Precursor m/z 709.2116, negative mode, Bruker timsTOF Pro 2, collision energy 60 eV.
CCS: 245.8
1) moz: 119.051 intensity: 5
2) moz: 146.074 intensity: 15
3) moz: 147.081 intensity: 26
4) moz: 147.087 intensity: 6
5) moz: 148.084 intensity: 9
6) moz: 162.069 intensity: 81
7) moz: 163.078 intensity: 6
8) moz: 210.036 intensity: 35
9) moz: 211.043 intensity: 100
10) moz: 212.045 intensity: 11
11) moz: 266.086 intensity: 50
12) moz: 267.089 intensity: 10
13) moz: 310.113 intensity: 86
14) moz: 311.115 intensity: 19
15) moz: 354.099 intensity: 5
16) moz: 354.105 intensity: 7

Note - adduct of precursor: [2M-H]-. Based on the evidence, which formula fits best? C16H21NO6S. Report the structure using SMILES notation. CC1OCCN(S(=O)(=O)c2cccc3c2OC(C)(C)C3)C1C(=O)O.
